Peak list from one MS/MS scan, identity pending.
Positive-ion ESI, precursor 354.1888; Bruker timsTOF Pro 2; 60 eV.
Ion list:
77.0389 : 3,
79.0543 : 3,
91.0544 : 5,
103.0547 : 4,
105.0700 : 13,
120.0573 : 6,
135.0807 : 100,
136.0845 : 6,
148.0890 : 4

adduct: [M+H]+
formula: C19H25F2NO3
smiles: COc1cc(C2(C(=O)N3CCC(OC(F)F)C3)CCCC2)ccc1C
name: (3S)-3-(difluoromethoxy)-1-[1-(3-methoxy-4-methylphenyl)cyclopentanecarbonyl]pyrrolidine
